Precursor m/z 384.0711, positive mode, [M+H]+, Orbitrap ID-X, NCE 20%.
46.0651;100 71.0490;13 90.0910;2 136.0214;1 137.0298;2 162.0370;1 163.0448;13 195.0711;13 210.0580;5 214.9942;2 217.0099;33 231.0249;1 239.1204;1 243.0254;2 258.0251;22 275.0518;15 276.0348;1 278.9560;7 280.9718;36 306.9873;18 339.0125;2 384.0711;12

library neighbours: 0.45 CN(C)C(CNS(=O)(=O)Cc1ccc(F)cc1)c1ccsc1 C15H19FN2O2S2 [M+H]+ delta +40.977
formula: C12H21N3O5S3
class: Organoheterocyclic compounds > Thienothiazines
groups: methoxy, secondary amine, sulfonamide, thiophene
smiles: C(COC)CN1CC(NCC)c2cc(S(N)(=O)=O)sc2S1(=O)=O
name: Brinzolamide
